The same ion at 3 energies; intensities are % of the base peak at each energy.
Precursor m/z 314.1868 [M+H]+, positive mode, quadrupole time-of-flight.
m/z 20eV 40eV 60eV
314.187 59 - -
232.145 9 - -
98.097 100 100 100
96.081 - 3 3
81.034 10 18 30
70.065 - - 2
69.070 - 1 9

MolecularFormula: C18H23N3O2. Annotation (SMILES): CC1CCN(CC(=O)N(Cc2cccnc2)Cc2ccco2)C1.
